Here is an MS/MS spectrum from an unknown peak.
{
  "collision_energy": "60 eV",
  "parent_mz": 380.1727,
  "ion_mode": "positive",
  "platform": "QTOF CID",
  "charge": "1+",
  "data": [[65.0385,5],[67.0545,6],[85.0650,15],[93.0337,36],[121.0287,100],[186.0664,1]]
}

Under [M+H]+, neutral M equals 380.1727 - 1.0073 = 379.1654 Da.
A 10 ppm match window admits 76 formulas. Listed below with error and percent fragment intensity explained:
C17H22FN5O4 -0.4 ppm, 100%
C18H26N3O4P -1.8 ppm, 100%
C20H21N5O3 +2.6 ppm, 100%
Tied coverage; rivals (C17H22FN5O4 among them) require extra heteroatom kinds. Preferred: C20H21N5O3, +2.6 ppm, RDBE 13.
The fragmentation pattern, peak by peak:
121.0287 C7H5O2+, loss of C13H17N5O
93.0337 C6H5O+, loss of C14H17N5O2
85.0650 C5H9O+, loss of C15H13N5O2
67.0545 C5H7+, loss of C15H15N5O3
65.0385 C5H5+, loss of C15H17N5O3
Matched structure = N-[1-(6-methylpyridazin-3-yl)-1H-pyrazol-5-yl]-4-[(oxolan-2-yl)methoxy]benzamide, C20H21N5O3, Cc1ccc(-n2nccc2NC(=O)c2ccc(OCC3CCCO3)cc2)nn1
